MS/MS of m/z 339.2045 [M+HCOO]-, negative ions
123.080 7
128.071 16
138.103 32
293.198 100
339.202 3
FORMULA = C15H26N4O2
GROUPS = urea; pyrazole
SMILES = CCC1(NC(=O)Nc2cn(C)nc2C(C)C)CCOCC1
INSTRUMENT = Bruker timsTOF Pro 2
COLLISION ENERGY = 20/40/60 eV combined
CCS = 187.7
